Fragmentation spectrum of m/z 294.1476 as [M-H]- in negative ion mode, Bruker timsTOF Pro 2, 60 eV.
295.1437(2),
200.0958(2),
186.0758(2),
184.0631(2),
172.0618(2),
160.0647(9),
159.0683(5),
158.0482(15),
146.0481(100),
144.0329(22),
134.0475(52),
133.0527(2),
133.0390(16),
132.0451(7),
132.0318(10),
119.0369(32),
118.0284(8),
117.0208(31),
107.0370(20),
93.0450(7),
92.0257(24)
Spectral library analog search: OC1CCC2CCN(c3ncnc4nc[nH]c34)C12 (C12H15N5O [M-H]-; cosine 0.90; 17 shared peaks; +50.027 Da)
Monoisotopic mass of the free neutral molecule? 295.1545
Give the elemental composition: C15H17N7
Fragment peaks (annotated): 146.0481 C6H4N5-, 134.0475 C5H4N5-, 119.0369 C5H3N4-
Can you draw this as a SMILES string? c1ccc(NCC2CCN(c3ncnc4nc[nH]c34)C2)nc1
